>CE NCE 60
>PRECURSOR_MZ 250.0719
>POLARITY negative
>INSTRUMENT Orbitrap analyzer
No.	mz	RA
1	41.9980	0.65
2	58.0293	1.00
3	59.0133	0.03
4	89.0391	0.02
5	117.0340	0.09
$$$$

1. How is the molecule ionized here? [M-H]-
2. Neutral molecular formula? C12H13NO5
3. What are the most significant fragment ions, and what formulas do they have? 117.0340 C8H5O-, 58.0293 C2H4NO-, 41.9980 CNO-
4. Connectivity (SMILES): CC(=O)NC(CC(=O)O)c1ccc2c(c1)OCO2
